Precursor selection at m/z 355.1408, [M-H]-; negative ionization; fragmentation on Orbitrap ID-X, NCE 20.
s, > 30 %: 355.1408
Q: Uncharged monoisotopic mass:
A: 356.1485
Q: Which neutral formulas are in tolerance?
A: C14H25FO9 (-0.5 ppm), C18H20N4O4 (-1.1 ppm), C12H29N4O2PS2 (+3.1 ppm), C11H22F6N4S (+3.2 ppm), C11H26ClN6O3P (-3.3 ppm); 36 CHNOPSFCl formulas within 5 ppm
Q: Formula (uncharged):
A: C18H20N4O4
